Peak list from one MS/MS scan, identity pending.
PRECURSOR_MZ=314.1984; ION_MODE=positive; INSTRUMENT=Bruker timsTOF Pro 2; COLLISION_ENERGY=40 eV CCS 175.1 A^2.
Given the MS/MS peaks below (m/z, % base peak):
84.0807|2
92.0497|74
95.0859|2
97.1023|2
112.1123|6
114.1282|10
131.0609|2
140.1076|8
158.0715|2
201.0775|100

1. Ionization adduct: [M+H]+
2. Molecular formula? C17H23N5O
3. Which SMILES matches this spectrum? C1CCCCCCN1C(=O)Nc1ccnn1Cc1ccccn1
